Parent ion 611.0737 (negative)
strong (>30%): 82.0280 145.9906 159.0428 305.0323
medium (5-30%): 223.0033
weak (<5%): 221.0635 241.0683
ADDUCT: [2M-H]-
FORMULA: C10H9F3N4O2S
PRECURSOR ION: C20H17F6N8O4S2-
FRAGMENTS: 159.0428 C8H6F3-
RDBE: 7
SMILES: O=S(=O)(Cc1ccccc1C(F)(F)F)Nc1nnc[nH]1
INSTRUMENT: Bruker timsTOF Pro 2
COLLISION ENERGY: 60 eV
CCS: 211.8
